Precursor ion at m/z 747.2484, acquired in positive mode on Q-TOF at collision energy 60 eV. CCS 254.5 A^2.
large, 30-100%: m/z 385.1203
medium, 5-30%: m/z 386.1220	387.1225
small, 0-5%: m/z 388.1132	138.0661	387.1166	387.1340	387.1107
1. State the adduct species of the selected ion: [2M+Na]+
2. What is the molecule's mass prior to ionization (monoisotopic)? 362.1300
3. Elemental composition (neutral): C18H22N2O4S
